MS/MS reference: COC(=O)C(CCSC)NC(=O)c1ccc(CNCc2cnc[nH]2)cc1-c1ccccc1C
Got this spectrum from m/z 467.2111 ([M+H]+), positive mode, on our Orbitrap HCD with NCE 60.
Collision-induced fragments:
strong (>30%): 224.1074 [C15H14NO+] 207.0808 [C15H11O+] 194.0966 [C14H12N+] 81.0446 [C4H5N2+]
medium (5-30%): 218.0969 [C16H12N+] 208.0764 [C14H10NO+] 195.1045 195.0808 [C14H11O+] 179.0858 [C14H11+] 178.0779 [C14H10+] 135.0441
weak (<5%): 223.0997 209.0964 [C15H13O+] 181.1015 [C14H13+] 167.0856 [C13H11+] 166.0778 [C13H10+] 54.0338 [C3H4N+]
